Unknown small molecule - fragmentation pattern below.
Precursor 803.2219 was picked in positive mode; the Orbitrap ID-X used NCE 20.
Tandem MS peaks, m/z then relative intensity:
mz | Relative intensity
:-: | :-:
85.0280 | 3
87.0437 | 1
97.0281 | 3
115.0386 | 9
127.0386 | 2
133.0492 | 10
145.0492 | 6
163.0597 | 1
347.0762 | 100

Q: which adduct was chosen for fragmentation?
[M+H]+
Exact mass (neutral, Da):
802.2168
Annotated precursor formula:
C34H43O22+
Which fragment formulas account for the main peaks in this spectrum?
347.0762 C17H15O8+, 133.0492 C5H9O4+, 115.0386 C5H7O3+
Annotate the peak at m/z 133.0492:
C5H9O4+
Which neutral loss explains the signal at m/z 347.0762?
C17H28O14
What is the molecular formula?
C34H42O22
Sum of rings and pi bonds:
14
How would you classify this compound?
Phenylpropanoids and polyketides > Flavonoids > Flavonoid glycosides
Biosynthetic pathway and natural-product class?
Shikimates and Phenylpropanoids; Flavonoids
Does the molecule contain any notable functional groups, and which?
phenol, alcohol, methoxy, glycoside, benzene ring
Any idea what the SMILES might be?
COc1cc(-c2oc3cc(O)c(OC)c(O)c3c(=O)c2OC2OC(COC3OC(CO)C(O)C(O)C3O)C(O)C(O)C2OC2OCC(O)(CO)C2O)ccc1O
What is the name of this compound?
3-O-[b-D-Apiofuranosyl-(1-2)-[b-D-glucopyranosyl-(
Organisms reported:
Spinacia oleracea
